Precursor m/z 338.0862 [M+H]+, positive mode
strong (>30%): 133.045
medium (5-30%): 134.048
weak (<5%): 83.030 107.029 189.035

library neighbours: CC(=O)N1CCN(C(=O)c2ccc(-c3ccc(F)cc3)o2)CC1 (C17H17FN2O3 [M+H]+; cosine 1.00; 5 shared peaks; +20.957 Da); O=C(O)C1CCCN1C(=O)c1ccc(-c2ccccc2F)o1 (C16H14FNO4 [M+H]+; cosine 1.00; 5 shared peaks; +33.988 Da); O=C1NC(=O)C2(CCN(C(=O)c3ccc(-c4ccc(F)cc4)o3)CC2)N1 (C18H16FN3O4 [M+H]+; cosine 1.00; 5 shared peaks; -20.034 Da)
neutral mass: 337.0784
formula: C16H16FNO4S
fragments: 133.045 C9H6F+
smiles: CC1CN(C(=O)c2ccc(-c3ccccc3F)o2)CCS1(=O)=O
instrument: Bruker timsTOF Pro 2
collision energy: 60 eV
ccs: 177.1
